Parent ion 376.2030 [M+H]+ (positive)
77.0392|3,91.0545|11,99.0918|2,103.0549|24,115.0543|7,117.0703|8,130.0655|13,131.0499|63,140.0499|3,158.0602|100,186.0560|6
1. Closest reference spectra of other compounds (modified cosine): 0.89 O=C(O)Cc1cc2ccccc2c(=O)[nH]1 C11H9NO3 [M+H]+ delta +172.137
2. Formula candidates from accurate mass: C23H25N3O2 (+2.8 ppm), C15H26F5N3O2 (+3.2 ppm), C17H27F2N3O4 (-3.3 ppm), C15H29N5O4S (+4.5 ppm); 59 CHNOPSFCl formulas within 10 ppm
3. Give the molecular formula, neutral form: C23H25N3O2
4. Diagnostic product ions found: 91.0545 = benzyl/tropylium; 77.0392 = phenyl
5. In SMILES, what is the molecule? CN1CCN(C(=O)Cc2cc3ccccc3c(=O)[nH]2)CC1Cc1ccccc1
6. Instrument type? Bruker timsTOF Pro 2
7. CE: 60 eV
8. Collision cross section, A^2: 188.7
